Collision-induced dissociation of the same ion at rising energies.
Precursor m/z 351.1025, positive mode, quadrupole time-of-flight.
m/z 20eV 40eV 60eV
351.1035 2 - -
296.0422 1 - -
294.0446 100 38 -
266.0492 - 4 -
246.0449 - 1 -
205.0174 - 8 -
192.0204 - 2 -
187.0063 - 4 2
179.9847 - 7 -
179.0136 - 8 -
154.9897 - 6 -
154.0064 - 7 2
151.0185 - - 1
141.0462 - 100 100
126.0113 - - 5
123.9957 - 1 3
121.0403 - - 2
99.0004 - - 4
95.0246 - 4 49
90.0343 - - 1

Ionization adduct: [M+H]+. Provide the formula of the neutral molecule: C16H16ClFN4O2. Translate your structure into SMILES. O=C(Nc1ccc(Cl)c(C(=O)NC2CC2)c1)c1cnn(CCF)c1.
